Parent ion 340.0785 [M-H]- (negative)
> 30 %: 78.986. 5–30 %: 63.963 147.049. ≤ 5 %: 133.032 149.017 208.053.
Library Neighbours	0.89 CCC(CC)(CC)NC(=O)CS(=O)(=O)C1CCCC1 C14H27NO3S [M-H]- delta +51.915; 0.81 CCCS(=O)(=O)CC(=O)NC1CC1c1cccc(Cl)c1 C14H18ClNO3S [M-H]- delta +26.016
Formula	C16H20ClNO3S
Smiles	O=C(CS(=O)(=O)C1CCCC1)NC1CCc2cc(Cl)ccc21
Instrument	Bruker timsTOF Pro 2
Collision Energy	40 eV
Ccs	180.8
